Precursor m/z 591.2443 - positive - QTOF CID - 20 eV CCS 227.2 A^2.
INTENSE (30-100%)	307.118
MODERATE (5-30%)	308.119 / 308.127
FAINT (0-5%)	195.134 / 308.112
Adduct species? [2M+Na]+
From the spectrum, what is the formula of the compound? C15H16N4O2
